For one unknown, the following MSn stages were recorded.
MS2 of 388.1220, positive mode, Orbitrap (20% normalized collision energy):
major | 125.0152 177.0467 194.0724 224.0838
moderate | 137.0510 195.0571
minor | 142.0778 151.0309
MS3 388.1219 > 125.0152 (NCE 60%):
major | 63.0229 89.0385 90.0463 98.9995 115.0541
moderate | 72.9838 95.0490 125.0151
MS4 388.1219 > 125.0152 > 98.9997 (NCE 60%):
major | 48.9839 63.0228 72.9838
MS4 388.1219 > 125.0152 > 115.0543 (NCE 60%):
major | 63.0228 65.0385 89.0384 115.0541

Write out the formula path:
C20H20ClFN3O2+ -(C13H14FN3O2)-> C7H6Cl+ -(C2H2)-> C5H4Cl+
- What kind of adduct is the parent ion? [M+H]+
- Chemical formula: C20H19ClFN3O2
- Structure, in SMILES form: Fc1ccc(-c2noc(CNC3(Cc4ccc(Cl)cc4)CCOC3)n2)cc1
